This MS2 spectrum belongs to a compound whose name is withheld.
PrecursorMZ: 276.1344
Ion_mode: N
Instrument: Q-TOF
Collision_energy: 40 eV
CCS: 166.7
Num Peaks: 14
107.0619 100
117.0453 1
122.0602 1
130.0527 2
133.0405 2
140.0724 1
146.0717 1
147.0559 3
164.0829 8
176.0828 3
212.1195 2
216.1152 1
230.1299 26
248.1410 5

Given [M-H]-, one obtains M = 276.1344 + 1.0073 = 277.1417 Da.
How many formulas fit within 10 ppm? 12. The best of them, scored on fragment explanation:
C8H20N7O2P +0.2 ppm, 92%
C14H19N3O3 -3.5 ppm, 100%
C12H18F3N3O +5.3 ppm, 71%
C10H15N9O +6.2 ppm, 78%
C11H20FN3O4 -7.6 ppm, 86%
The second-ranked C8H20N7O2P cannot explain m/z 212.1195, whereas C14H19N3O3 assigns it as C13H14N3-.
The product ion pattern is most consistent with C14H19N3O3 (mass error -3.5 ppm, RDBE 7).
Fragment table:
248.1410 C13H18N3O2-, loss of carbon monoxide (CO)
230.1299 C13H16N3O-, loss of CH2O2
164.0829 C8H10N3O-, loss of C6H8O2
147.0559 C8H7N2O-, loss of C6H11NO2
107.0619 C6H7N2-, loss of C8H11NO3
Candidate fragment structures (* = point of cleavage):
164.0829 *N(*)CC(=O)Nc1cccnc1C
147.0559 *CC(=O)Nc1cccnc1C
107.0619 *Nc1cccnc1C
Hit: 2-(3-hydroxy-2-oxoazepan-1-yl)-N-(2-methylpyridin-3-yl)acetamide, C14H19N3O3, Cc1ncccc1NC(=O)CN1CCCCC(O)C1=O
